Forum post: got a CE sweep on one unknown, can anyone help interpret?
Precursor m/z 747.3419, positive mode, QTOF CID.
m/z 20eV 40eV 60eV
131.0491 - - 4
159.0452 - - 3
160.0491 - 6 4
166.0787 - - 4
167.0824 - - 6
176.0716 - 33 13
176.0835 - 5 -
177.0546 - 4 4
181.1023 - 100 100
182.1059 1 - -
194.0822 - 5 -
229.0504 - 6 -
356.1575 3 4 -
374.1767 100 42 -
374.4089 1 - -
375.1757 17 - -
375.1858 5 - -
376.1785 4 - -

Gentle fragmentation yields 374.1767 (C24H24NO3+) as the main ion, while stronger fragmentation makes 181.1023 (C14H13+) the main ion.
ADDUCT: [2M+H]+
FORMULA: C24H23NO3
SMILES: c1ccc(CCC(=O)NC(Cc2ccccc2)c2ccccc2)c(C(=O)O)c1
